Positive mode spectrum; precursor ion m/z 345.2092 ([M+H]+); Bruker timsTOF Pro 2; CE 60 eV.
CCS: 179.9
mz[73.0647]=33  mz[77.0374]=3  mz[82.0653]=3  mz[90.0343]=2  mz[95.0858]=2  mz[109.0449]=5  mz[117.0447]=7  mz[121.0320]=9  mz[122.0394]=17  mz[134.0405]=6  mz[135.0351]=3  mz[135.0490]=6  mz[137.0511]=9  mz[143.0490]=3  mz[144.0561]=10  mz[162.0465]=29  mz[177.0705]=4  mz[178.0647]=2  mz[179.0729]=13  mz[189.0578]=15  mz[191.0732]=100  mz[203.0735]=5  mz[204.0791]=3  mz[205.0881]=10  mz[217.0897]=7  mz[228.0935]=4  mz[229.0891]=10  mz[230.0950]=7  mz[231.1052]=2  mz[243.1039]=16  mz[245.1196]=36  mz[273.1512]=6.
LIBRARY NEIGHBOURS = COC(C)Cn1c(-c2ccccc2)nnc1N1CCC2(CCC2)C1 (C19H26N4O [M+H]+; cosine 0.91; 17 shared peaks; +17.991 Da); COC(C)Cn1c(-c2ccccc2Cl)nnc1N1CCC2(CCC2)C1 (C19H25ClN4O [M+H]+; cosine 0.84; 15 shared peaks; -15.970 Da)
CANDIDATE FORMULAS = C19H25FN4O (+2.0 ppm), C15H30F2O6 (+2.6 ppm), C18H30ClFN2O (-3.3 ppm), C22H24N4 (+5.3 ppm), C9H29ClN10S (+9.7 ppm); 33 CHNOPSFCl formulas within 10 ppm
FORMULA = C19H25FN4O
PRECURSOR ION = C19H26FN4O+
FRAGMENTS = 245.1196 C13H14FN4+; 243.1039 C13H12FN4+; 191.0732 C9H8FN4+; 162.0465 C8H5FN3+; 73.0647 C4H9O+
SMILES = COC(C)Cn1c(-c2ccccc2F)nnc1N1CCC2(CCC2)C1
